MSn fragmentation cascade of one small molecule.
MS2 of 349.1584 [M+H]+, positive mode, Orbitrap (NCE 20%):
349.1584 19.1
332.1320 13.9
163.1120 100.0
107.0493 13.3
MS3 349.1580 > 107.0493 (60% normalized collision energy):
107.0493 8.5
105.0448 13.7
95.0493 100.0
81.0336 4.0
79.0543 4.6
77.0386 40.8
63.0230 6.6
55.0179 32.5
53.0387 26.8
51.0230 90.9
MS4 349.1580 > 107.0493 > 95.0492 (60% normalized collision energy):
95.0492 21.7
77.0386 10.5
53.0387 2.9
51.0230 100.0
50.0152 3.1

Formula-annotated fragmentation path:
C18H25N2O3S+ -(C11H18N2O2S)-> C7H7O+ -(C)-> C6H7O+
FORMULA: C18H24N2O3S
SMILES: CCCCOc1ccc(CCC=C2SC(=O)N(CCN)C2=O)cc1
